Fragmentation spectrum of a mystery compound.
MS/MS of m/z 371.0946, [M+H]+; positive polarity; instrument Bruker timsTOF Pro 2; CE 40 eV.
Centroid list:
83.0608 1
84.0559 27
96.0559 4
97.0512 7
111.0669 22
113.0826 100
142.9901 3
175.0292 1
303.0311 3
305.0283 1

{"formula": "C15H19ClN4O3S", "smiles": "Cn1nncc1CNS(=O)(=O)c1cc(Cl)ccc1OCC1CCC1"}
